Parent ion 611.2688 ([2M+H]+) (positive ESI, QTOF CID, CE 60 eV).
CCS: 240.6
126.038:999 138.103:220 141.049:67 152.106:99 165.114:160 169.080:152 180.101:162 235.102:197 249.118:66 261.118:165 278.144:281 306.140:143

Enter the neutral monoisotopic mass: 305.1310. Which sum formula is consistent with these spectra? C14H19N5OS. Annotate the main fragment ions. 306.140 C14H20N5OS+; 278.144 C13H20N5S+; 261.118 C13H17N4S+; 169.080 C8H13N2S+; 165.114 C8H13N4+; 141.049 C6H9N2S+; 138.103 C7H12N3+; 126.038 C6H8NS+. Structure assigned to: 4-[(2-ethyl-1,3-thiazol-4-yl)methyl]-1-(1-methyl-1H-pyrazol-4-yl)piperazin-2-one. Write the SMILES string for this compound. CCc1nc(CN2CCN(c3cnn(C)c3)C(=O)C2)cs1.
